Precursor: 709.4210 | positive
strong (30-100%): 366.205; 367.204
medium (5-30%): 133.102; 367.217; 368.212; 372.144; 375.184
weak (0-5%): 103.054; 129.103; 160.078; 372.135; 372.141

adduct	[2M+Na]+
formula	C21H29NO3
fragments	133.102 C10H13+; 103.054 C8H7+
smiles	CCOC1CC(O)C12CCN(C(=O)C1(c3ccccc3)CCC1)CC2
instrument	Bruker timsTOF Pro 2
collision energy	60 eV
ccs	270.9
